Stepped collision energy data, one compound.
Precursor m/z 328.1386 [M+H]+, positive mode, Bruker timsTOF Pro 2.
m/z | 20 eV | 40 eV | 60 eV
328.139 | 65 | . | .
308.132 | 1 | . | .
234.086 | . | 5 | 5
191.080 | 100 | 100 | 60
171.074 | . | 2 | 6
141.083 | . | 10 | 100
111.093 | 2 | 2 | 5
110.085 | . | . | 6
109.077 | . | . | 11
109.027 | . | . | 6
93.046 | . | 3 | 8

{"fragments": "191.080 C8H10F3N2+", "formula": "C14H16F3N5O", "smiles": "Cc1cnc(C(=O)NC(c2c(C)nn(C)c2C)C(F)(F)F)cn1", "name": "5-methyl-N-[2,2,2-trifluoro-1-(1,3,5-trimethyl-1H-pyrazol-4-yl)ethyl]pyrazine-2-carboxamide"}
